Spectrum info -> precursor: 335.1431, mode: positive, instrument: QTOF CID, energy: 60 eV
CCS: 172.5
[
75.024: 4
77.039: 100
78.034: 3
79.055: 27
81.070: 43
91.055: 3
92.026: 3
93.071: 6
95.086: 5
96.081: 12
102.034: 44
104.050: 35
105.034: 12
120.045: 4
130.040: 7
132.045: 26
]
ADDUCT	[M+H]+
NEUTRAL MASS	334.1351
CANDIDATE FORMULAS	C17H22N2O3S (+2.1 ppm), C14H26ClF3OS (+4.0 ppm), C18H23O4P (+7.3 ppm), C14H18N6O4 (-9.4 ppm); 63 CHNOPSFCl formulas within 10 ppm
FORMULA	C17H22N2O3S
FRAGMENTS	102.034 C7H4N+; 81.070 C6H9+; 77.039 C6H5+
DIAGNOSTIC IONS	77.039 = phenyl
SMILES	O=S(=O)(Cc1noc2ccccc12)N1CCCC1C1CCCC1
NAME	3-{[(2-cyclopentylpyrrolidin-1-yl)sulfonyl]methyl}-1,2-benzoxazole
